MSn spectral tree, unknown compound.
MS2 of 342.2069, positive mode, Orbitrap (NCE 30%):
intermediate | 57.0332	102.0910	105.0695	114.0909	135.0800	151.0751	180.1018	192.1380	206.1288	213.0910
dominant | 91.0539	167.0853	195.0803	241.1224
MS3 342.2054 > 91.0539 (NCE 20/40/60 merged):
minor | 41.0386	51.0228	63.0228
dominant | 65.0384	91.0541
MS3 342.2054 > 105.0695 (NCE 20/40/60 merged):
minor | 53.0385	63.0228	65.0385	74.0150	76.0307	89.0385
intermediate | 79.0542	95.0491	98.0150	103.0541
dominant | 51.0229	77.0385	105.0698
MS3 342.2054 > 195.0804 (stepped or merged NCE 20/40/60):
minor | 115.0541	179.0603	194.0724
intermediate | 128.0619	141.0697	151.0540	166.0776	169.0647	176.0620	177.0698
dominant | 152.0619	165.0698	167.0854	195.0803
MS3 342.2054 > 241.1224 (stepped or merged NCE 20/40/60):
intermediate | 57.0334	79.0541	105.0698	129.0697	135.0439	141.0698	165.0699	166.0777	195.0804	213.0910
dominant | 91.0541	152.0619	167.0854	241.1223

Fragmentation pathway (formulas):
C21H28NO3+ -(C14H21NO3)-> C7H7+
C21H28NO3+ -(C13H19NO3)-> C8H9+
C21H28NO3+ -(C7H17NO2)-> C14H11O+
C21H28NO3+ -(C5H11NO)-> C16H17O2+
adduct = [M+H]+
formula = C21H27NO3
smiles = CCOc1cccc(CNCC2CCCO2)c1OCc1ccccc1
